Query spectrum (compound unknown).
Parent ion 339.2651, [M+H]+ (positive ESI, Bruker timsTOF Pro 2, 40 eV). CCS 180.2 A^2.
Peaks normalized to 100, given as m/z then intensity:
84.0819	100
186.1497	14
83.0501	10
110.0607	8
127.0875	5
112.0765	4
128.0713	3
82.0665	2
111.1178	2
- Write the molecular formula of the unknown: C19H34N2O3
- What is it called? N-(2-ethylcyclohexyl)-4-[(oxolan-3-yl)methoxy]piperidine-1-carboxamide
- Predicted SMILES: CCC1CCCCC1NC(=O)N1CCC(OCC2CCOC2)CC1
